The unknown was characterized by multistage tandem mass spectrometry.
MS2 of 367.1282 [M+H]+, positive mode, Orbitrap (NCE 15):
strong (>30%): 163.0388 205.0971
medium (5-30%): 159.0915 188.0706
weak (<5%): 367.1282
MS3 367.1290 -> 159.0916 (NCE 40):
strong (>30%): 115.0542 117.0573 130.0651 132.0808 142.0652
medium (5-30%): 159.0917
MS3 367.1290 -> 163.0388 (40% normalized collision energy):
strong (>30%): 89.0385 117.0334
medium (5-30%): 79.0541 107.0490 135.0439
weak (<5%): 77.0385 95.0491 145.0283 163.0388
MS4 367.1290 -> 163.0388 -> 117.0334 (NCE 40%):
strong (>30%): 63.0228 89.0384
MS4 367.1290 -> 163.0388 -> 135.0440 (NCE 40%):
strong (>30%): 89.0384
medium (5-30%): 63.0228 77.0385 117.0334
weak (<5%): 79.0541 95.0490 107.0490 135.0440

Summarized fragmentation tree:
C20H19N2O5+ -(C10H8O5)-> C10H11N2+
C20H19N2O5+ -(C11H12N2O2)-> C9H7O3+ -(CH2O2)-> C8H5O+
C20H19N2O5+ -(C11H12N2O2)-> C9H7O3+ -(CO)-> C8H7O2+
Q: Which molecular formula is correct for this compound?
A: C20H18N2O5
Q: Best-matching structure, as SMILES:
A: O=C(C=Cc1ccc(O)c(O)c1)NC(Cc1c[nH]c2ccccc12)C(=O)O
Q: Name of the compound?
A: N-Caffeoyltryptophan
